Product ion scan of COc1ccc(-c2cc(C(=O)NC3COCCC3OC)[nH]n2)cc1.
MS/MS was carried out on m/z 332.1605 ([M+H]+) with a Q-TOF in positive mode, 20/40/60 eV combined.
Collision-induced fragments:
> 83.0498[7%]
> 91.0553[4%]
> 146.0609[47%]
> 173.0717[5%]
> 200.0827[2%]
> 201.0667[100%]
> 218.0932[4%]
> 219.0771[3%]
> 230.0931[7%]
> 300.1354[30%]
> 332.1618[25%]
Collision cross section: 182.2
